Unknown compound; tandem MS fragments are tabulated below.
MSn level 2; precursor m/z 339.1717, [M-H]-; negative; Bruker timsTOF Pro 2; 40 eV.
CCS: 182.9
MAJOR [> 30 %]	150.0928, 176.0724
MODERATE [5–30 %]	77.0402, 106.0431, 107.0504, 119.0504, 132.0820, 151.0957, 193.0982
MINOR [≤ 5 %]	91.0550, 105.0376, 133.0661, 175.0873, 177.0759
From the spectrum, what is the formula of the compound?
C20H24N2O3
Molecular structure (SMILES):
O=C(NCCCc1ccc(O)cc1)NC1CCOC1c1ccccc1
